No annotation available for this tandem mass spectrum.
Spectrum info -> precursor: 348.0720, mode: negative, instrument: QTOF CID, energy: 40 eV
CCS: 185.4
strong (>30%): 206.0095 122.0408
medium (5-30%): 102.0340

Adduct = [M-H]-
Neutral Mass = 349.0796
Precursor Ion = C14H16F2NO5S-
Fragments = 102.0340 C7H4N-
Formula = C14H17F2NO5S
Rdbe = 6
Groups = carboxylic acid; sulfonamide; benzene ring
Name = 4-{[4-(difluoromethyl)benzenesulfonamido]methyl}oxane-4-carboxylic acid
Smiles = O=C(O)C1(CNS(=O)(=O)c2ccc(C(F)F)cc2)CCOCC1
